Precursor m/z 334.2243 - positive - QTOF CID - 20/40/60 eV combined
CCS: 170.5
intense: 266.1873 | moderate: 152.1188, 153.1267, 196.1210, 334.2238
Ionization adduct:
[M+H]+
Formulas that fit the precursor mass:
C17H27N5O2 (+1.6 ppm), C14H28FN5O3 (-1.8 ppm), C12H28ClN9 (+4.2 ppm), C16H31NO6 (+5.7 ppm), C12H25F2N9 (-9.2 ppm); 13 CHNOPSFCl formulas within 10 ppm
What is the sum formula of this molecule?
C17H27N5O2
Which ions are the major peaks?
266.1873 C14H24N3O2+; 152.1188 C8H14N3+
Annotated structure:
C1CC(N2CCN(C(=O)C3OCCC3Cn3ccnc3)CC2)CN1
